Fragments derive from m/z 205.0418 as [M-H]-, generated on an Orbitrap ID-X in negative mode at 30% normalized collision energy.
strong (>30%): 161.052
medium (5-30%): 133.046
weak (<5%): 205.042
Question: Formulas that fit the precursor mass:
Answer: C10H7FN2O2 (-0.4 ppm), C7H11ClF4 (+2.6 ppm), C12H11ClO (-3.7 ppm), C5H8ClFN6 (+3.8 ppm), C5H10F4N2S (-4.9 ppm); 6 CHNOPSFCl formulas within 5 ppm
Question: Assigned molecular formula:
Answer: C10H7FN2O2
Question: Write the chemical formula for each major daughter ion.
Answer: 161.052 C9H6FN2-
Question: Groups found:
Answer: carboxylic acid; benzene ring; pyrazole; aryl fluoride
Question: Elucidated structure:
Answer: c1(F)ccc(-c2[nH]ncc2C(=O)O)cc1
Question: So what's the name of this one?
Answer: 3-(4-fluorophenyl)-1H-pyrazole-4-carboxylic acid
